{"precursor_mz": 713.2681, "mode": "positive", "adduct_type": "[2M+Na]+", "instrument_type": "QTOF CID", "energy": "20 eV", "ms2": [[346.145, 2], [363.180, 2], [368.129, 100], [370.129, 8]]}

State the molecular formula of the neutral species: C19H23NO3S. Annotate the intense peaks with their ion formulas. 368.129 C19H23NNaO3S+. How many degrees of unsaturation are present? 9.
